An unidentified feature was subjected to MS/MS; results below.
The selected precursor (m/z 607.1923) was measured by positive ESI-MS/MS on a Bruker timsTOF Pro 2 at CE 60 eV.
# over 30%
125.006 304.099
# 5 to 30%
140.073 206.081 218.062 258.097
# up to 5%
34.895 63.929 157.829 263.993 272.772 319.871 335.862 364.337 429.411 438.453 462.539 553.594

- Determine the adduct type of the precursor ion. [2M+H]+
- Top-ranked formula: C16H17NO3S
- Proposed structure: Cc1cscc1C(=O)Nc1ccc(C(C)(C)C(=O)O)cc1
